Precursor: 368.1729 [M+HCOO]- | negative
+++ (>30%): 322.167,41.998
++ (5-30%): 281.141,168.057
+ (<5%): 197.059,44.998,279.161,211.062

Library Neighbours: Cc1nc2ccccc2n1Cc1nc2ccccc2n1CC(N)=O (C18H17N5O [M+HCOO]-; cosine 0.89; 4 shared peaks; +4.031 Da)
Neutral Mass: 323.1746
Formula: C18H21N5O
Fragments: 322.167 C18H20N5O-; 281.141 C16H17N4O-; 168.057 C10H6N3-
Neutral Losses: CH2O2 (formic acid from the adduct) to 322.167
Groups: benzene ring
Smiles: Cc1nnc(-c2nnc(NCC3CCCCC3)c3ccccc23)o1
Name: N-(CYCLOHEXYLMETHYL)-4-(5-METHYL-1,3,4-OXADIAZOL-2-YL)PHTHALAZIN-1-AMINE
Instrument: Orbitrap ID-X, MSn scans merged into one pseudo-MS2
Collision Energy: stepped or merged NCE 15/20/40/60
